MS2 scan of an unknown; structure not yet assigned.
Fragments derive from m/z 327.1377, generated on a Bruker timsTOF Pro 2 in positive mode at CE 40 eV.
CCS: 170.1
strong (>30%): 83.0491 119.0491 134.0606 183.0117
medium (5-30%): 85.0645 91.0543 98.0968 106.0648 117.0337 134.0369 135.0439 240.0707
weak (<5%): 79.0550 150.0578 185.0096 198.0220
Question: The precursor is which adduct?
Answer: [M+H]+
Question: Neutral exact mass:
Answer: 326.1300
Question: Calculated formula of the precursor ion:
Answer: C15H23N2O4S+
Question: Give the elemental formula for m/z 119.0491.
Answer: C8H7O+
Question: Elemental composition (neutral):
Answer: C15H22N2O4S
Question: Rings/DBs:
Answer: 6
Question: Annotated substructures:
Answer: amide; sulfonamide; benzene ring
Question: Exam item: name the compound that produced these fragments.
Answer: 5-{ethyl[(oxolan-3-yl)methyl]sulfamoyl}-2-methylbenzamide
Question: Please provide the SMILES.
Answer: CCN(CC1CCOC1)S(=O)(=O)c1ccc(C)c(C(N)=O)c1
